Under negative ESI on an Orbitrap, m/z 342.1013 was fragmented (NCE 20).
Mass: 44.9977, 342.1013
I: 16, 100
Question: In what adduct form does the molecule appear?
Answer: [M+HCOO]-
Question: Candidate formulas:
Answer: C9H17ClF5N3 (-0.1 ppm), C14H19NO4S (-1.3 ppm), C8H20N5O3PS (+2.2 ppm); 13 CHNOPSFCl formulas within 5 ppm
Question: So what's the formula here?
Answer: C14H19NO4S
Question: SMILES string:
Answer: COc1ccc(C)cc1S(=O)(=O)N1CC(O)(C2CC2)C1
Question: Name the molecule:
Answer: 3-cyclopropyl-1-(2-methoxy-5-methylbenzenesulfonyl)azetidin-3-ol
